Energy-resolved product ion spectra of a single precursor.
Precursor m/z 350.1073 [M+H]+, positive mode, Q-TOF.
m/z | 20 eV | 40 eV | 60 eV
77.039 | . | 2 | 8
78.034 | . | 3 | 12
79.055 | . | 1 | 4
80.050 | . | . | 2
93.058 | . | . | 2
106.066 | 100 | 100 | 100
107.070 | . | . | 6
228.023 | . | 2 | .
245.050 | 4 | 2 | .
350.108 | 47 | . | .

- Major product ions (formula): 106.066 C7H8N+, 78.034 C5H4N+
- Empirical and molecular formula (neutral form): C18H15N5OS
- Predicted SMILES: O=c1[nH]c(SCCc2cccnc2)nc2c1cnn2-c1ccccc1
